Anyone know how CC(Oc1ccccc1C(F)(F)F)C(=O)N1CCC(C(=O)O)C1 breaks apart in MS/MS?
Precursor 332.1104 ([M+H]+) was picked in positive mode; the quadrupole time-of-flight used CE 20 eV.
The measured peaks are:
strong (>30%): 284.110 312.105
medium (5-30%): 332.111
weak (<5%): 142.087 170.082 171.062
Ion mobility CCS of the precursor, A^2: 167.7
